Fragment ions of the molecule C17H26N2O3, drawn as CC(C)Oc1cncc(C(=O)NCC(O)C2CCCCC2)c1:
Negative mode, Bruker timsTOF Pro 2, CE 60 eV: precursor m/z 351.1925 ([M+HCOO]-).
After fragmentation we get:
MAJOR: [149.035 / 93.022]
MODERATE: [177.028 / 150.045 / 136.078 / 123.057 / 122.020 / 121.028]
CCS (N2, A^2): 189.6
